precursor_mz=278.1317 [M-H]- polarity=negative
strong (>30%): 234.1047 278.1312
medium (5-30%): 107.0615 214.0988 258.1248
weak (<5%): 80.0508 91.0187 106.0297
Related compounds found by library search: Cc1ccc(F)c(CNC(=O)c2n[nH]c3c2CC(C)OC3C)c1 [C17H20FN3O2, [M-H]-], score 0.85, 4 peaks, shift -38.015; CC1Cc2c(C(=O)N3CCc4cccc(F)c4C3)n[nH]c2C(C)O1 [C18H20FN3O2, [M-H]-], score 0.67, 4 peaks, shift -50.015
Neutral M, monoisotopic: 279.1383
State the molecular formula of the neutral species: C14H18FN3O2
Main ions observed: 234.1047 C12H13FN3O-, 214.0988 C12H12N3O-, 107.0615 C6H7N2-
Moieties: amide, pyrazole
Give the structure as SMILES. CC1Cc2c(C(=O)N3CCC=C(F)C3)n[nH]c2C(C)O1
Q: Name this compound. rac-1-[(5R,7S)-5,7-dimethyl-1H,4H,5H,7H-pyrano[3,4-c]pyrazole-3-carbonyl]-5-fluoro-1,2,3,6-tetrahydropyridine
Which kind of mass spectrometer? Bruker timsTOF Pro 2
Which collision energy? stepped 20/40/60 eV
CCS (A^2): 167.4
